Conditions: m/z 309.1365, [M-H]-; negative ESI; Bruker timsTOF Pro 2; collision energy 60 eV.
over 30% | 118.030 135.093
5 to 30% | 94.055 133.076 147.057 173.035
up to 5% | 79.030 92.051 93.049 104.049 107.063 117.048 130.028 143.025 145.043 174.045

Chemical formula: C17H18N4O2
Elucidated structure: O=C1NCc2ccc(NC(=O)c3n[nH]c4c3CCCCC4)cc21
